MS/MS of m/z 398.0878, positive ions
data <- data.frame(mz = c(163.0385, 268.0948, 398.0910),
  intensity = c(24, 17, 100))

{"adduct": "[M+Na]+", "formula": "C18H18ClN3O4", "smiles": "COC(=O)c1ccccc1C(=O)N1CCCC(Oc2ncc(Cl)cn2)C1", "instrument": "Orbitrap ID-X", "collision_energy": "NCE 20/45/60 merged"}
